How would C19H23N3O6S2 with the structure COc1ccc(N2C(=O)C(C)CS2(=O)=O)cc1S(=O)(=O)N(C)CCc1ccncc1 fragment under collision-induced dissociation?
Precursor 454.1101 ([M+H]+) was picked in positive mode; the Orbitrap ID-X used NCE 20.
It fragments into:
<peaks>
  454.110/100
  361.052/19
  106.065/10
  336.021/5
</peaks>
